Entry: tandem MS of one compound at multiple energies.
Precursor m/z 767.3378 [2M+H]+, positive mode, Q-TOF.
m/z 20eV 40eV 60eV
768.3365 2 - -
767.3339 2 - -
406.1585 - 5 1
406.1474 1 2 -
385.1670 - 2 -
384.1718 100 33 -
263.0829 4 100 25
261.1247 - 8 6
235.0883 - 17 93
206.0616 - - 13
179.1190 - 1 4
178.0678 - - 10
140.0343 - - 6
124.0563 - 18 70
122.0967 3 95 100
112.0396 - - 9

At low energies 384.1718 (C21H23FN3O3+) dominates the spectrum; 122.0967 (C8H12N+) does so at high energies.
What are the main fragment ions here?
384.1718 C21H23FN3O3+, 263.0829 C13H12FN2O3+, 206.0616 C11H9FNO2+, 122.0967 C8H12N+
Elemental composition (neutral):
C21H22FN3O3
Predicted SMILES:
Cc1cccc(NC(=O)CNC(=O)C2CC(=O)N(c3ccccc3F)C2)c1C
Annotated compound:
N-(2,3-dimethylphenyl)-2-{[1-(2-fluorophenyl)-5-oxopyrrolidin-3-yl]formamido}acetamide
